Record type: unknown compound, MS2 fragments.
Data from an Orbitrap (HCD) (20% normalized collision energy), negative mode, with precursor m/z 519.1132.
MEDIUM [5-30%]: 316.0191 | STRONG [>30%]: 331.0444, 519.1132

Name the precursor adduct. [M-H]-. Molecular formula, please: C24H24O13. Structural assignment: c12cc(O)cc(O)c1c(=O)c(OC1OC(C)C(OC(C)=O)C(O)C1O)c(-c1cc(O)c(OC)c(O)c1)o2.
